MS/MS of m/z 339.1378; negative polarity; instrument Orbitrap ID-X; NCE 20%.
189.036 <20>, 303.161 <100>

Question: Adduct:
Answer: [M+Cl]-
Question: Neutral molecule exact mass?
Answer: 304.1688
Question: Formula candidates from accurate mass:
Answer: C19H20N4 (-1.3 ppm), C16H26F2OS (+3.8 ppm), C8H22F2N6O4 (+4.4 ppm); 9 CHNOPSFCl formulas within 5 ppm
Question: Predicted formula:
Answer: C19H20N4
Question: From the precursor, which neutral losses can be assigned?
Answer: ClH (hydrogen chloride) to 303.161
Question: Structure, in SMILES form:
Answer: n1c(-c2cc(C)c3nc(CCC)[nH]c3c2)n(C)c2ccccc12
